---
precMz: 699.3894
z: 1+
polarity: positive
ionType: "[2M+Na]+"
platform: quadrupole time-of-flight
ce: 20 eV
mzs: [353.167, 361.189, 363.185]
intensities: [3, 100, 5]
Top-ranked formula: C21H26N2O2
Calculated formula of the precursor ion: C42H52N4NaO4+
